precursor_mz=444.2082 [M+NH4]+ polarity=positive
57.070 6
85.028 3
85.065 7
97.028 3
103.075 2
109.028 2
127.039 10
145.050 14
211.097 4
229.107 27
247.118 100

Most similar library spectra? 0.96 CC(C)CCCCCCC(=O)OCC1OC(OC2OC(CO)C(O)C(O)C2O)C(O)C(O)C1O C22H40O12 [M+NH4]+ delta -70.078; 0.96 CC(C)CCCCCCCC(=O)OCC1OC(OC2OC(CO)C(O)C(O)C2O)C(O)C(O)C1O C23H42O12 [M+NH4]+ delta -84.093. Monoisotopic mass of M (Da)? 426.1737. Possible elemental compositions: C17H30O12 (+1.5 ppm), C16H26ClF3N6O2 (-3.3 ppm), C19H27F5N2OS (-4.8 ppm), C12H30ClF2N6O4P (+4.9 ppm); 83 CHNOPSFCl formulas within 5 ppm. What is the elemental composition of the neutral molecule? C17H30O12. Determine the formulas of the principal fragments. 247.118 C11H19O6+; 229.107 C11H17O5+; 211.097 C11H15O4+; 145.050 C6H9O4+; 127.039 C6H7O3+; 85.065 C5H9O+; 85.028 C4H5O2+; 57.070 C4H9+. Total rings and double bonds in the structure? 3. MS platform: Orbitrap ID-X. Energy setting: 20% (normalized).
